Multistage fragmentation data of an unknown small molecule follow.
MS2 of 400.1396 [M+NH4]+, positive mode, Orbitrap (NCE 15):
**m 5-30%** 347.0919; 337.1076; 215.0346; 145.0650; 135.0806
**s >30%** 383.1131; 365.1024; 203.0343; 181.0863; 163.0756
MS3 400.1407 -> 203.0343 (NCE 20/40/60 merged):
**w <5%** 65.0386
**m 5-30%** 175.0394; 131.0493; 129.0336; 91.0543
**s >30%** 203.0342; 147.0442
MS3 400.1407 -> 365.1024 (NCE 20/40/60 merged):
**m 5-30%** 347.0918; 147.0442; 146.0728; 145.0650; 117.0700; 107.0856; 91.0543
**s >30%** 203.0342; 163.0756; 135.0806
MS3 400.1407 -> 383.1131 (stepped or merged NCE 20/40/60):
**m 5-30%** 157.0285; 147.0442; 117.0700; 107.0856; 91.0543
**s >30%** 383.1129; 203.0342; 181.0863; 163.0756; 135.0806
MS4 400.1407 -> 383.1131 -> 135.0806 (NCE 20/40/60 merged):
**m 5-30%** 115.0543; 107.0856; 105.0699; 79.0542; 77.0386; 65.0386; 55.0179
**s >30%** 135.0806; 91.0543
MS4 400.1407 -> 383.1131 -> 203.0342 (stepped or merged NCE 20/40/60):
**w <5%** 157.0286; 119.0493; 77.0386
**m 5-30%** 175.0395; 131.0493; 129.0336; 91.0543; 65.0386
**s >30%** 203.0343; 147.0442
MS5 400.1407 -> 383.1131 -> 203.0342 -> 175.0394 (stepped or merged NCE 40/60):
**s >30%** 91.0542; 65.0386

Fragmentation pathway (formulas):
C21H22NO7+ -(C10H15NO3)-> C11H7O4+
C21H22NO7+ -(H5NO)-> C21H17O6+
C21H22NO7+ -(H3N)-> C21H19O7+ -(C12H8O6)-> C9H11O+
C21H22NO7+ -(H3N)-> C21H19O7+ -(C10H12O3)-> C11H7O4+ -(CO)-> C10H7O3+
formula	C21H18O7
smiles	CC1=CC(CC2(C)OC2COc2c3occc3cc3ccc(=O)oc23)OC1=O
name	2',3'-Epoxyindicolactone
